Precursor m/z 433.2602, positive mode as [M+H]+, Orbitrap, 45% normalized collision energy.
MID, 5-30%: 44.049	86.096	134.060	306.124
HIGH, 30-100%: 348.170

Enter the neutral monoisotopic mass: 432.2525. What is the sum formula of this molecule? C26H32N4O2. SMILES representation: CCCCN1CC(c2nc3ccccc3n2CC(=O)N(c2ccccc2)C(C)C)CC1=O. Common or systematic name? 2-[2-(1-butyl-5-oxopyrrolidin-3-yl)-1H-1,3-benzodiazol-1-yl]-N-phenyl-N-(propan-2-yl)acetamide.
